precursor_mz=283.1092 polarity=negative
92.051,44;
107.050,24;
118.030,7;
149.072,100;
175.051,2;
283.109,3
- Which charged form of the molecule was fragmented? [M-H]-
- Formula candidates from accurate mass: C16H16N2O3 (+1.4 ppm), C13H17FN2O4 (-2.7 ppm), C11H25ClN2S2 (+6.0 ppm); 33 CHNOPSFCl formulas within 10 ppm
- Which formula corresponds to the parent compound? C16H16N2O3
- Which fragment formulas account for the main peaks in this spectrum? 149.072 C8H9N2O-, 118.030 C7H4NO-, 107.050 C7H7O-, 92.051 C6H6N-
- Structure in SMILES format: CNC(=O)c1cccc(NC(=O)c2cc(C)ccc2O)c1
- Name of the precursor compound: 2-hydroxy-5-methyl-N-[3-(methylcarbamoyl)phenyl]benzamide
- MS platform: Bruker timsTOF Pro 2
- Energy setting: 40 eV
- Collision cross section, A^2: 171.6
